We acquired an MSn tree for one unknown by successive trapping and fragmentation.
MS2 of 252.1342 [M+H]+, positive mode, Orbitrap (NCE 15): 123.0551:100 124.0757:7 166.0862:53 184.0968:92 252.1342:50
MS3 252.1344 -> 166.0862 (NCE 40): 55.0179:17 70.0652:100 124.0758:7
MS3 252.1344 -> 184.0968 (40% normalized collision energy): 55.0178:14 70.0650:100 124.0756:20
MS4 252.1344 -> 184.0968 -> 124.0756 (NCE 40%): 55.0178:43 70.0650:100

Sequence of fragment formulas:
C12H18N3O3+ -(C3H6N2O)-> C9H12NO2+
C12H18N3O3+ -(C3H4N2)-> C9H14NO3+ -(C2H4O2)-> C7H10NO+
FORMULA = C12H17N3O3
SMILES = O=C(O)CC1CCCN1C(=O)CCn1cccn1
